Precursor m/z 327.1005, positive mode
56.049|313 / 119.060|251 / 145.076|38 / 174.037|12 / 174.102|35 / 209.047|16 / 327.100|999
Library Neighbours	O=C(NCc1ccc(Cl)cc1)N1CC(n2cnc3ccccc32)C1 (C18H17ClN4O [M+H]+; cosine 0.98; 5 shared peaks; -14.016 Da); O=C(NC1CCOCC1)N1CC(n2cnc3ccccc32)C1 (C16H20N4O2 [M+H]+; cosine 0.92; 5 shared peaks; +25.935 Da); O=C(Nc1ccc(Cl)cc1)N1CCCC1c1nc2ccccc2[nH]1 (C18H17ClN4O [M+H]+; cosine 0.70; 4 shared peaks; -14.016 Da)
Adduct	[M+H]+
Neutral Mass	326.0934
Formula	C17H15ClN4O
Smiles	O=C(Nc1cccc(Cl)c1)N1CC(n2cnc3ccccc32)C1
Instrument	Orbitrap ID-X
Collision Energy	stepped or merged NCE 15/20/30/60
